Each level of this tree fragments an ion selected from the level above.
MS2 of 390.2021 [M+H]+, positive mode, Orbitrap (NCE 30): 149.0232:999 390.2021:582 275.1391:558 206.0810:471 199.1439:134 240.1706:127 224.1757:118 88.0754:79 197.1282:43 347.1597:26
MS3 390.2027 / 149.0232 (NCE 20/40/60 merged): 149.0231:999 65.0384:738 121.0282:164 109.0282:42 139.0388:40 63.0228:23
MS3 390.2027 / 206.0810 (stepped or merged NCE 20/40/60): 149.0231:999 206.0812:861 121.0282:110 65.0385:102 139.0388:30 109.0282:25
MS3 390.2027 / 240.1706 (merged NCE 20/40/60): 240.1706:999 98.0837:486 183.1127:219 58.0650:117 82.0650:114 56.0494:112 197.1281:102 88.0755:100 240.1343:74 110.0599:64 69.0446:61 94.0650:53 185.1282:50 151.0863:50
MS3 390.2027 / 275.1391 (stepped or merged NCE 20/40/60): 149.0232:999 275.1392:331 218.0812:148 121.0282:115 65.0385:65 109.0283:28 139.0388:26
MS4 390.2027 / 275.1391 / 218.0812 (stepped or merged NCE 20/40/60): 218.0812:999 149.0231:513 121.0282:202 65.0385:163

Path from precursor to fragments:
C20H28N3O5+, minus C12H23N3O2 gives C8H5O3+
C20H28N3O5+, minus C9H16N2O2 gives C11H12NO3+
C20H28N3O5+, minus C8H6O3 gives C12H22N3O2+
C20H28N3O5+, minus C5H9NO2 gives C15H19N2O3+, minus C3H7N gives C12H12NO3+
{"formula": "C20H27N3O5", "smiles": "COCCN1CCC(N2CCCN(C(=O)c3ccc4c(c3)OCO4)CC2)C1=O", "name": "3-[4-(2H-1,3-BENZODIOXOLE-5-CARBONYL)-1,4-DIAZEPAN-1-YL]-1-(2-METHOXYETHYL)PYRROLIDIN-2-ONE"}
